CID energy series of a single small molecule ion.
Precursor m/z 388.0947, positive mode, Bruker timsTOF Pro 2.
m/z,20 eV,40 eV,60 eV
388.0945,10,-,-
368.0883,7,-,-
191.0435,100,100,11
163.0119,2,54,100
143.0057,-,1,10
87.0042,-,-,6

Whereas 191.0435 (C7H6F3N2O+) is the most intense fragment under gentle conditions, 163.0119 (C5H2F3N2O+) prevails under harsh ones.
adduct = [M+H]+
fragments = 191.0435 C7H6F3N2O+, 163.0119 C5H2F3N2O+, 143.0057 C5HF2N2O+
formula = C16H16F3N3O3S
smiles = CCn1ncc(C(=O)N2CCS(=O)(=O)c3ccccc3C2)c1C(F)(F)F
